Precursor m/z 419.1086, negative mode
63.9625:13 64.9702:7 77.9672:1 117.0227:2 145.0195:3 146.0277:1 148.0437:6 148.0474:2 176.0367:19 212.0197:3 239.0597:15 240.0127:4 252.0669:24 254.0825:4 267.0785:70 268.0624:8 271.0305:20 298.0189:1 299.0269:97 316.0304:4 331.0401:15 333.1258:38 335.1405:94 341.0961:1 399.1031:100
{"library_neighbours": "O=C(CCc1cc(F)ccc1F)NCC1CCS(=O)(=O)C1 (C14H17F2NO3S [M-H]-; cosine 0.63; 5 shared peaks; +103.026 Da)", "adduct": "[M-H]-", "candidate_formulas": "C20H21FN2O5S (+0.8 ppm), C19H19F2N4O3P (-1.0 ppm), C10H19F3N8O5S (+1.8 ppm), C14H19F2N6O5P (+8.6 ppm), C12H23Cl2F5N4O2 (+9.6 ppm); 236 CHNOPSFCl formulas within 10 ppm", "formula": "C20H21FN2O5S", "fragments": "399.1031 C20H19N2O5S-, 331.0401 C15H11N2O5S-, 252.0669 C15H10NO3-, 64.9702 HO2S-, 63.9625 O2S-", "neutral_losses": "FH (hydrogen fluoride) to 399.1031", "groups": "ester; amide; methoxy; sulfonamide; benzene ring; aryl fluoride", "smiles": "COC(=O)c1ccc(F)c(NC(=O)c2cccc(S(=O)(=O)NC3CCCC3)c2)c1", "name": "methyl 3-[3-(cyclopentylsulfamoyl)benzamido]-4-fluorobenzoate", "instrument": "Bruker timsTOF Pro 2", "collision_energy": "40 eV", "ccs": "203.0"}
